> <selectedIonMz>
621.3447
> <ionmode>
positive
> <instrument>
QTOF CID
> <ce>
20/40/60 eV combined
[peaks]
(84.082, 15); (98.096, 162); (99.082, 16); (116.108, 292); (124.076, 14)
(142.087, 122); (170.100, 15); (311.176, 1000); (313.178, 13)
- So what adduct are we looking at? [2M+H]+
- Top-ranked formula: C16H23FN2O3
- What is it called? N-[2-(4-fluoro-3-methoxyphenyl)ethyl]-3-(1-hydroxyethyl)pyrrolidine-1-carboxamide
- SMILES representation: COc1cc(CCNC(=O)N2CCC(C(C)O)C2)ccc1F
